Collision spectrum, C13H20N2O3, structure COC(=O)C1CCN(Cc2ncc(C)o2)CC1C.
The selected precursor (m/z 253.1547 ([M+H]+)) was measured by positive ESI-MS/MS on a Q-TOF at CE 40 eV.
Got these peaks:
67.054 4 C5H7+
71.049 5 C4H7O+
81.070 5 C6H9+
95.049 19 C6H7O+
110.097 16 C7H12N+
127.076 67 C7H11O2+
138.092 4 C8H12NO+
170.118 100 C9H16NO2+
Collision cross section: 156.0
